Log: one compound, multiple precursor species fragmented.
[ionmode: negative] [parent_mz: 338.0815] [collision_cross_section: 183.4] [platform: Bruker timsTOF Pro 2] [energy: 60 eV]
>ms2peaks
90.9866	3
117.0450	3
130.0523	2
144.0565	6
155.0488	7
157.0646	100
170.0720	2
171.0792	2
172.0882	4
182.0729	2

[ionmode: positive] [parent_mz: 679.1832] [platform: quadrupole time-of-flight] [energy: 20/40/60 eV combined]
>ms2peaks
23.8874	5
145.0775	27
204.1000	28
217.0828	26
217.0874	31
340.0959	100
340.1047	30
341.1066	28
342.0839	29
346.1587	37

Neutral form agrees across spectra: 339.0888 from 338.0815 as [M-H]-; 339.0880 from 679.1832 as [2M+H]+.
formula: C14H17N3O5S
fragments: from the [2M+H]+ precursor, 340.0959 C14H18N3O5S+; 145.0775 C9H9N2+
smiles: COCCS(=O)(=O)Nc1ccc(-c2nn(C)cc2C(=O)O)cc1
name: 3-[4-(2-methoxyethanesulfonamido)phenyl]-1-methyl-1H-pyrazole-4-carboxylic acid
